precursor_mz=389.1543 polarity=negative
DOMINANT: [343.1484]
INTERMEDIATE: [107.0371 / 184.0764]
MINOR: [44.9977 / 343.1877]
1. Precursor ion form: [M+HCOO]-
2. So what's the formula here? C19H24N2O2S
3. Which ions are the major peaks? 343.1484 C19H23N2O2S-, 184.0764 C12H10NO-, 107.0371 C6H5NO-
4. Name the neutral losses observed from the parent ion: CH2O2 (formic acid from the adduct) to 343.1484
5. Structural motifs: aniline nitrogen; benzene ring
6. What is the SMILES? CC(C)OCCCNC(=S)Nc1ccc(Oc2ccccc2)cc1
7. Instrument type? Orbitrap ID-X
8. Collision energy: merged NCE 15/20/60
